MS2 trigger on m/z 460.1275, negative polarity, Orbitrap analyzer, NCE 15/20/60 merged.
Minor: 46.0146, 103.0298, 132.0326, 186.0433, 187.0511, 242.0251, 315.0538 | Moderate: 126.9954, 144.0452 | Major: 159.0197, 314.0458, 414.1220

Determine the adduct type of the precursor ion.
[M+HCOO]-
Elemental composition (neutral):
C21H22ClN3O4
Functional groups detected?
amide, tertiary amine, benzene ring, morpholine, aryl chloride
Annotation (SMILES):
CC(Oc1ccccc1Cl)C(=O)Nc1ccc2onc(CN3CCOCC3)c2c1
